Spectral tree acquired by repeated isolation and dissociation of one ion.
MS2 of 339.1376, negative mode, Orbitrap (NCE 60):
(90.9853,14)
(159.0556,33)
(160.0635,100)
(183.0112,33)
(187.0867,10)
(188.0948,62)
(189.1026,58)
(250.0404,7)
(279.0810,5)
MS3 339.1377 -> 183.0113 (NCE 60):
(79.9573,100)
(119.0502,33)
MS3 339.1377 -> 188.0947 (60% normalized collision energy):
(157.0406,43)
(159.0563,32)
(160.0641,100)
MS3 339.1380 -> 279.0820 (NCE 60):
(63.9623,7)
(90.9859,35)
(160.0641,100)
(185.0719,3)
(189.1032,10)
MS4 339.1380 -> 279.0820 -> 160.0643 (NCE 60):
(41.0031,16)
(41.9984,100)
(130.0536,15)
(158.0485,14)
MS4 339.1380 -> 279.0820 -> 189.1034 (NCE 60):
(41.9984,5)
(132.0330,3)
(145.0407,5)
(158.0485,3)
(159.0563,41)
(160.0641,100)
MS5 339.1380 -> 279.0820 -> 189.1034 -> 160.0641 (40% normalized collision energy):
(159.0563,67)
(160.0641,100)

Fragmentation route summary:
C16H23N2O4S- -(C8H16N2O)-> C8H7O3S-
C16H23N2O4S- -(C5H11O3S)-> C11H12N2O-
C16H23N2O4S- -(C3H8O)-> C13H15N2O3S- -(C4H7O2S)-> C9H8N2O-
C16H23N2O4S- -(C3H8O)-> C13H15N2O3S- -(C2H2O2S)-> C11H13N2O- -(C2H5)-> C9H8N2O-
{"adduct": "[M-H]-", "formula": "C16H24N2O4S", "smiles": "CCN1C(=O)CCc2cc(NS(=O)(=O)CCOC(C)C)ccc21"}
